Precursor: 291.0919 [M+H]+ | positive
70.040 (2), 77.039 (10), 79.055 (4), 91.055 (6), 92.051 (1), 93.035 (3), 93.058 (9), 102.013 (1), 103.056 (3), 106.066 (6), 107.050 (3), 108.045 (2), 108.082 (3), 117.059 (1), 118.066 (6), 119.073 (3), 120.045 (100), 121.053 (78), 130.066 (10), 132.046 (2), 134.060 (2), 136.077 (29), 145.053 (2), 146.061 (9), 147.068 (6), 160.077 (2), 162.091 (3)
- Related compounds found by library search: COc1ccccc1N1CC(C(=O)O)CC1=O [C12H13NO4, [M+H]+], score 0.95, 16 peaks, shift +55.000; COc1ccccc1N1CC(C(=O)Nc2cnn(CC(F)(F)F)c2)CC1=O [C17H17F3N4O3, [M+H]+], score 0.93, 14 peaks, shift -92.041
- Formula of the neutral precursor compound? C13H14N4O2S
- Key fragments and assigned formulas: 146.061 C9H8NO+, 136.077 C8H10NO+, 130.066 C9H8N+, 120.045 C7H6NO+, 77.039 C6H5+
- Substructure-indicative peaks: 77.039 = phenyl
- Compound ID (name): 1-(2-methoxyphenyl)-3-(4H-1,2,4-triazol-3-ylsulfanyl)pyrrolidin-2-one
- 2D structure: COc1ccccc1N1CCC(Sc2nnc[nH]2)C1=O
- Which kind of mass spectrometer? Bruker timsTOF Pro 2
- Collision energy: 60 eV
- CCS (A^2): 164.3
